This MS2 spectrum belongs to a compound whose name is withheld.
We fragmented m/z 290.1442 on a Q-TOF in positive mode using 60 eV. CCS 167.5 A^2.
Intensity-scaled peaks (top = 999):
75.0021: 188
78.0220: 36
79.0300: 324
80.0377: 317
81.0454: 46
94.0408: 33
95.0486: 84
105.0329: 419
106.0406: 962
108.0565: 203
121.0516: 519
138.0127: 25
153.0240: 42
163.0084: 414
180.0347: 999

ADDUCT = [M+H]+
NEUTRAL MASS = 289.1361
PRECURSOR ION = C14H20N5S+
FRAGMENTS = 180.0347 C6H6N5S+; 163.0084 C6H3N4S+; 95.0486 C4H5N3+; 94.0408 C4H4N3+; 81.0454 C4H5N2+; 80.0377 C4H4N2+; 79.0300 C4H3N2+; 78.0220 C4H2N2+
FORMULA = C14H19N5S
RDBE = 8
GROUPS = thioether
SMILES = CCn1c(SC2CCC(C)C2)nnc1-c1cnccn1
